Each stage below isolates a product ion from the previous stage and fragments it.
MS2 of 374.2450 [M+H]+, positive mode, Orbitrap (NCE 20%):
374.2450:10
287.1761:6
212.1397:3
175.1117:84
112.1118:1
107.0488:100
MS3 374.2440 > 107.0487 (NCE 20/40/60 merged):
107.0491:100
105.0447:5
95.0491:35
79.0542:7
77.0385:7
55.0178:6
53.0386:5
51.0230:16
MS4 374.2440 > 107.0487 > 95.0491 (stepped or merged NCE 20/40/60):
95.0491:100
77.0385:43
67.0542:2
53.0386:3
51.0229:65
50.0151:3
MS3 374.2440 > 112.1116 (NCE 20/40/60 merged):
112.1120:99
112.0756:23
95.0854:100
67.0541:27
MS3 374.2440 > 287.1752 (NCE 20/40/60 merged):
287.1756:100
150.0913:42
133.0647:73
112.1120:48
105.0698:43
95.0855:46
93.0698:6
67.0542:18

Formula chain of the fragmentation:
C21H32N3O3+ -(C14H25N3O2)-> C7H7O+ -(C)-> C6H7O+
C21H32N3O3+ -(C14H18N2O3)-> C7H14N+
C21H32N3O3+ -(C4H9NO)-> C17H23N2O2+
Q: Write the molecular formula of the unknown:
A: C21H31N3O3
Q: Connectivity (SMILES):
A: C(NC(=O)N1CCC(N2CCOCC2)C1)c1ccc(OC2CCCC2)cc1
